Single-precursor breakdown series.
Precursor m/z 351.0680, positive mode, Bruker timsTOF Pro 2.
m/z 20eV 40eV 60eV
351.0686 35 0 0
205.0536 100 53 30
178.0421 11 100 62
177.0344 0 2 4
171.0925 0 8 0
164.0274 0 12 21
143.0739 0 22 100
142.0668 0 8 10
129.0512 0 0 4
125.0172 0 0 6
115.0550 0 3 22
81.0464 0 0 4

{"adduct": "[M+H]+", "fragments": "178.0421 C10H9ClN+; 164.0274 C7H6N3S+; 143.0739 C10H9N+; 142.0668 C10H8N+", "formula": "C15H15ClN4O2S", "smiles": "c1cc2cc3n(c2cc1Cl)CCN(S(=O)(=O)c1cnn(C)c1)C3"}
